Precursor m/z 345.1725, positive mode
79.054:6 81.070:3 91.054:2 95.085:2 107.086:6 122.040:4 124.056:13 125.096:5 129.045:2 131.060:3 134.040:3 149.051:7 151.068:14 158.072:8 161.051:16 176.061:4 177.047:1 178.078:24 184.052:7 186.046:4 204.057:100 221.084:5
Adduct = [M+H]+
Candidate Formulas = C18H21FN4O2 (+1.1 ppm), C19H30Cl2O (-6.2 ppm), C15H31ClFO3P (-9.0 ppm); 52 CHNOPSFCl formulas within 10 ppm
Formula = C18H21FN4O2
Fragments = 204.057 C10H7FN3O+; 178.078 C9H9FN3+; 161.051 C9H6FN2+; 107.086 C8H11+; 79.054 C6H7+
Smiles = O=C(Nc1cnn(-c2ccccc2F)c1)NC1CCCC2OCCC12
Instrument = Bruker timsTOF Pro 2
Collision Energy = 40 eV
Ccs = 190.9
